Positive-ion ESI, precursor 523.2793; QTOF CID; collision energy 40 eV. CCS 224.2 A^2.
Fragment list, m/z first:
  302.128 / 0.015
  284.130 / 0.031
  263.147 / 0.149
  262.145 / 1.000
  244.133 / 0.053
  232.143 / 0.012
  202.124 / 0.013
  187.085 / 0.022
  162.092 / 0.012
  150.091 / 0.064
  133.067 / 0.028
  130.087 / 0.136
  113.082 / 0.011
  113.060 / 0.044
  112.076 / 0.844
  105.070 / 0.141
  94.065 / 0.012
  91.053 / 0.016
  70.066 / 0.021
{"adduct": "[2M+H]+", "formula": "C15H19NO3", "precursor_ion": "C30H39N2O6+", "fragments": "262.145 C15H20NO3+, 112.076 C6H10NO+, 105.070 C8H9+", "smiles": "O=C(O)CC1CC(NC(=O)CCc2ccccc2)C1", "name": "2-[3-(3-phenylpropanamido)cyclobutyl]acetic acid"}
